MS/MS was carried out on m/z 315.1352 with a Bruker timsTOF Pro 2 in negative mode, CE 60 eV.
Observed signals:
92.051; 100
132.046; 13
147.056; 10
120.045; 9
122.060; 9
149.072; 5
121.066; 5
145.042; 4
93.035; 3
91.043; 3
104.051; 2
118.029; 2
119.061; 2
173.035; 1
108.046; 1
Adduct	[M-H]-
Formula	C17H20N2O4
Smiles	O=C(CC1=CCCCC1)Nc1ccc(C(=O)NCC(=O)O)cc1
